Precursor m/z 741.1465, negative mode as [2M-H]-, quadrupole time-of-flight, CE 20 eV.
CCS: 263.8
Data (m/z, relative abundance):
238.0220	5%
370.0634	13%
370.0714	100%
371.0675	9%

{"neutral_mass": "371.0762", "formula": "C18H17N3O2S2"}
